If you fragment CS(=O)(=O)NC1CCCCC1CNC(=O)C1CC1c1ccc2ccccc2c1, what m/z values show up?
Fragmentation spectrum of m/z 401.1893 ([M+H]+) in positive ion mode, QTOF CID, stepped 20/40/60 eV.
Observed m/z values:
+++ (>30%): 195.082,167.087,177.071,207.117,401.190,306.186 | ++ (5-30%): 152.063,165.071,176.063,166.079,194.074,95.087,141.071 | + (<5%): 112.113,151.055,212.108,224.109
